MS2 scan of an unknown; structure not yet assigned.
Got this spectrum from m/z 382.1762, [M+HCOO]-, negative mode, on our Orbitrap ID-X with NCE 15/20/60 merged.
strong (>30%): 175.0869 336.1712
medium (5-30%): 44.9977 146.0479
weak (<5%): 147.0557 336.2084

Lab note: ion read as [M+HCOO]-, so M = 382.1762 - 44.9982 = 337.1780 Da.
Filtering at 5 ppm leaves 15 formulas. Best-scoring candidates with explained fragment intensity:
C20H23N3O2 -3.1 ppm, 99%
C11H25FN7O2P -3.4 ppm, 67%
C12H25ClFN7O -3.9 ppm, 67%
C16H19N9 +4.9 ppm, 55%
Formula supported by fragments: C20H23N3O2, -3.1 ppm, RDBE 11.
Product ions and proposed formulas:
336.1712 C20H22N3O2-, loss of formic acid from the adduct (CH2O2)
175.0869 C10H11N2O-, loss of C11H13NO3
147.0557 C8H7N2O-, loss of C13H17NO3
146.0479 C8H6N2O-, loss of C13H18NO3
Hence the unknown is CCN1C(=O)Cc2cc(NC(=O)NCCCc3ccccc3)ccc21, corresponding to C20H23N3O2.
